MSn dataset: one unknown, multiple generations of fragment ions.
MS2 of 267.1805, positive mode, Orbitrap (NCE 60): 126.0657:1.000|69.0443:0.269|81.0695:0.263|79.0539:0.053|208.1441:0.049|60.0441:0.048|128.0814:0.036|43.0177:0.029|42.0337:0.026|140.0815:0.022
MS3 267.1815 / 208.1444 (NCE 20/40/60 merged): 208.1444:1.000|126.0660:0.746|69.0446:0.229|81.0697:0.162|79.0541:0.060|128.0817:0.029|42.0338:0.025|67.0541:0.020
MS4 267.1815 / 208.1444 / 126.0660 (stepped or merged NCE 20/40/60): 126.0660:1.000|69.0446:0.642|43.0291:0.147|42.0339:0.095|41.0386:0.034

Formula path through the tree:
C13H23N4O2+, minus C2H5NO gives C11H18N3O+, minus C6H10 gives C5H8N3O+
Adduct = [M+H]+
Formula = C13H22N4O2
Smiles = CC(=O)NC1CCCCC1Cc1nn(C)c(=O)n1C
